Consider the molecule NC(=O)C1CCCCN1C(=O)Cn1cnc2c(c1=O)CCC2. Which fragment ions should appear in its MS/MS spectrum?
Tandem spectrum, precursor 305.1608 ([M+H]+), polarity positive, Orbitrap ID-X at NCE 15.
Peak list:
strong (>30%): 177.0659
medium (5-30%): 129.1022 288.1346 305.1610
weak (<5%): 84.0808
